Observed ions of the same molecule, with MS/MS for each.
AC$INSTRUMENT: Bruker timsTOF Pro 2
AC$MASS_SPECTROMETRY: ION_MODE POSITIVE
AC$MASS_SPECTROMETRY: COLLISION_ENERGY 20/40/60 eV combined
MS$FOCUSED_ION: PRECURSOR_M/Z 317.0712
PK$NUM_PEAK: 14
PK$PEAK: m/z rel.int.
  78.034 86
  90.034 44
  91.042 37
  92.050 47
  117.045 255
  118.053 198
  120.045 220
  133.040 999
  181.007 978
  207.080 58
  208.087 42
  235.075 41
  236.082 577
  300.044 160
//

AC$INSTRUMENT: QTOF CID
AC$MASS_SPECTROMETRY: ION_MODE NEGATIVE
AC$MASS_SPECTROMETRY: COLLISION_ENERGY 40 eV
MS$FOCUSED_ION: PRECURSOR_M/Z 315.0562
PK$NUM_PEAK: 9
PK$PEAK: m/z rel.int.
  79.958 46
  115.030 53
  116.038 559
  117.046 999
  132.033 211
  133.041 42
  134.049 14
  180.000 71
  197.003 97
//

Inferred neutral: 316.0639 from 317.0712 as [M+H]+, 316.0635 from 315.0562 as [M-H]-
{"formula": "C14H12N4O3S", "fragments": "from the [M+H]+ precursor, 181.007 C7H5N2O2S+; 133.040 C7H5N2O+; 120.045 C7H6NO+; 118.053 C7H6N2+; 117.045 C7H5N2+", "smiles": "n1cccc2c(S(=O)(=O)Nc3ccccc3C(N)=O)c[nH]c12"}
